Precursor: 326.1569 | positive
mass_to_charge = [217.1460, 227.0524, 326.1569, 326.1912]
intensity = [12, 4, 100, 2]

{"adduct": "[M+H]+", "neutral_mass": "325.1500", "candidate_formulas": "C12H19N7O4 (-0.7 ppm), C20H23NOS (-1.3 ppm), C15H23F4NS (+2.7 ppm), C13H20FN7S (+3.5 ppm); 15 CHNOPSFCl formulas within 5 ppm", "formula": "C20H23NOS", "precursor_ion": "C20H24NOS+", "fragments": "227.0524 C14H11OS+; 217.1460 C14H19NO+", "smiles": "O=C(c1ccc(CSc2ccccc2)cc1)N1CCCCCC1", "instrument": "Orbitrap ID-X", "collision_energy": "NCE 20"}
